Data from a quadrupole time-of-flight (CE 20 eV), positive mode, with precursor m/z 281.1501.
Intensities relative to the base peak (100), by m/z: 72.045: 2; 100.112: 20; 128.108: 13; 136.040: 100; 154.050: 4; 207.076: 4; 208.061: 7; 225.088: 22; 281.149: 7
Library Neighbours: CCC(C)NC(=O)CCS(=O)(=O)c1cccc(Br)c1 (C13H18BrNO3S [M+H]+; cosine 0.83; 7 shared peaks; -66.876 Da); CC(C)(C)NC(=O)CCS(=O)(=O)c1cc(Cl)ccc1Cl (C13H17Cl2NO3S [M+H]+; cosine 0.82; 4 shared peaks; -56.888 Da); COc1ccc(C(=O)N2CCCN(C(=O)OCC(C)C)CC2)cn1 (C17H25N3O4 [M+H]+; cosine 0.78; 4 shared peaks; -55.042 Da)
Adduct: [M+H]+
Formula: C14H20N2O4
Smiles: Cc1ccc(C(=O)OC(C)C(=O)NC(C)(C)C)c(=O)[nH]1
Name: 1-(tert-butylcarbamoyl)ethyl 6-methyl-2-oxo-1,2-dihydropyridine-3-carboxylate
